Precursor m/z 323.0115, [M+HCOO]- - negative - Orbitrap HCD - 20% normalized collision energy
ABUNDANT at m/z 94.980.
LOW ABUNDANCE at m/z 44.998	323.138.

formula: C6H14O8S2
precursor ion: C7H15O10S2-
smiles: CS(=O)(=O)OCC(O)C(O)COS(C)(=O)=O
name: Treosulfan
